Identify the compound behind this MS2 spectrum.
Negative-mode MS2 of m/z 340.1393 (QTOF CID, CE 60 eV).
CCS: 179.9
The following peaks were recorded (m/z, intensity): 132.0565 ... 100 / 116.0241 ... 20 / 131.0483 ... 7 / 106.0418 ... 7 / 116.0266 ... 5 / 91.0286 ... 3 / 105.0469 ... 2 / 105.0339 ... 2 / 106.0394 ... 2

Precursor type [M-H]-; M(neutral) = 340.1393 + 1.0073 = 341.1466 Da.
Elemental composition C15H18F3N5O (+0.7 ppm, RDBE 8), picked from 45 formulas within 10 ppm.
Can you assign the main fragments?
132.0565 C7H6N3-, loss of C8H11F3N2O
116.0241 C6H2N3-, loss of C9H15F3N2O
Fragment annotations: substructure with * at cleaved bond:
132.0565 *c1nc(C)nc2[nH]ccc12
116.0241 *c1nc(*)c2cc[nH]c2n1
Taken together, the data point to 1-(1-{2-methyl-7H-pyrrolo[2,3-d]pyrimidine-4-carbonyl}-4-(trifluoromethyl)piperidin-3-yl)methanamine (C15H18F3N5O; Cc1nc(C(=O)N2CCC(C(F)(F)F)C(CN)C2)c2cc[nH]c2n1).
